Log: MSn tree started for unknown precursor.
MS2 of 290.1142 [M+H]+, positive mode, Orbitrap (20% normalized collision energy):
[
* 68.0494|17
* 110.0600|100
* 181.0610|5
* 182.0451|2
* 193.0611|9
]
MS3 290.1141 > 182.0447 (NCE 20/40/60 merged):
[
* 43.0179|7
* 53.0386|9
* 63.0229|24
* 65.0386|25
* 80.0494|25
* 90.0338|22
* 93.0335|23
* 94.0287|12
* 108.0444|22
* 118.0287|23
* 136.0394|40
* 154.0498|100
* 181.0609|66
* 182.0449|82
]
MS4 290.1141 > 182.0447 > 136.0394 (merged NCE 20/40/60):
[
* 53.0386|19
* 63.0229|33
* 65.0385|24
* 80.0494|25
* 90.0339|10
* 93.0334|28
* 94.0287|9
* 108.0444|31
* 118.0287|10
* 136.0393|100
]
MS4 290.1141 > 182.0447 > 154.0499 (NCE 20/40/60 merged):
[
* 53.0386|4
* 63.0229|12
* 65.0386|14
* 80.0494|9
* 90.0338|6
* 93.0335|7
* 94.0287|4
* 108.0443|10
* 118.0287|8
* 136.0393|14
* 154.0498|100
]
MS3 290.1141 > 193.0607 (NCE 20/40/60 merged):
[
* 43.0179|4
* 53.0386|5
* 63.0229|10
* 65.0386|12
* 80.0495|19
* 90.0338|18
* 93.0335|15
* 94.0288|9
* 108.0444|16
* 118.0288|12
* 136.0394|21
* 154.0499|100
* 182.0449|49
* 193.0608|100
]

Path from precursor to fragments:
C14H16N3O4+ -(C5H7NO)-> C9H9N2O3+
- What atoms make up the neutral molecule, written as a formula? C14H15N3O4
- Any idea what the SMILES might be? Cc1nc(C(=O)NCc2c(C)noc2C)ccc1C(=O)O
